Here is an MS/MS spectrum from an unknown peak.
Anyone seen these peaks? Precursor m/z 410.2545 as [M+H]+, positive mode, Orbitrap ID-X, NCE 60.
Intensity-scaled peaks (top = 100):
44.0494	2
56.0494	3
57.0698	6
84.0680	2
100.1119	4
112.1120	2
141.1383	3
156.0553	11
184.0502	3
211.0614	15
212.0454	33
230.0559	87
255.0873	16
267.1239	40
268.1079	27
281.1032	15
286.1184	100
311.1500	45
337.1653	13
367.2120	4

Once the [M+H]+ adduct is accounted for, M = 410.2545 - 1.0073 = 409.2472 Da.
Tolerance 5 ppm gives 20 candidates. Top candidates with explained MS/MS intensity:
C23H31N5O2 -1.3 ppm, 57%
C14H33FN9O2P -1.6 ppm, 53%
C15H33ClFN9O -2.1 ppm, 53%
Since C23H31N5O2 explains more fragment intensity than any rival, it was chosen (-1.3 ppm, RDBE 11).
Can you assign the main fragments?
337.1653 C19H21N4O2+, loss of C4H11N
311.1500 C17H19N4O2+, loss of C6H13N
281.1032 C15H13N4O2+, loss of C8H19N
268.1079 C15H14N3O2+, loss of C8H18N2
267.1239 C15H15N4O+, loss of C8H17NO
255.0873 C13H11N4O2+, loss of C10H21N
212.0454 C11H6N3O2+, loss of C12H26N2
211.0614 C11H7N4O+, loss of C12H25NO
156.0553 C9H6N3+, loss of C14H26N2O2
Rough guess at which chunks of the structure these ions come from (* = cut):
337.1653 *CCN(CC*)C(=O)c1cc2c(=O)n(CC(C)C)c3ccccc3n2n1
281.1032 *N(*)C(=O)c1cc2c(=O)n(CC(C)C)c3ccccc3n2n1
268.1079 *C(=O)c1cc2c(=O)n(CC(C)C)c3ccccc3n2n1
212.0454 *C(=O)c1cc2c(=O)n(*)c3ccccc3n2n1
The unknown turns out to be 5-(2-METHYLPROPYL)-2-[4-(2-METHYLPROPYL)PIPERAZINE-1-CARBONYL]-4H,5H-PYRAZOLO[1,5-A]QUINOXALIN-4-ONE; its formula is C23H31N5O2 and its SMILES is CC(C)CN1CCN(C(=O)c2cc3c(=O)n(CC(C)C)c4ccccc4n3n2)CC1.
